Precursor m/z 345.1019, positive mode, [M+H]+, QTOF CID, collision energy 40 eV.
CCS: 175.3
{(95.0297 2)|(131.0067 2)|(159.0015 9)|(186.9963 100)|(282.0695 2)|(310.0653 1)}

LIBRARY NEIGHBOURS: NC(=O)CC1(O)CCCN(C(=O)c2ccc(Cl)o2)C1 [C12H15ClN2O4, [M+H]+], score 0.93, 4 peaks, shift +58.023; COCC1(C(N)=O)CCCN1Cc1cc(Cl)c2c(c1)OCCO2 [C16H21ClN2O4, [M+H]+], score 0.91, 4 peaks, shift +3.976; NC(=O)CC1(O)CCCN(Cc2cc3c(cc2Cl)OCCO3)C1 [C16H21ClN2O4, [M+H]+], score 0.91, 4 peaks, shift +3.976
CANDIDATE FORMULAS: C12H21FO8S (+1.5 ppm), C15H18ClFN2O4 (+2.1 ppm), C10H18F2N4O5S (-5.7 ppm); 94 CHNOPSFCl formulas within 10 ppm
FORMULA: C15H18ClFN2O4
SMILES: COc1cc(Cl)c(F)c(C(=O)N2CCCC(O)(CC(N)=O)C2)c1
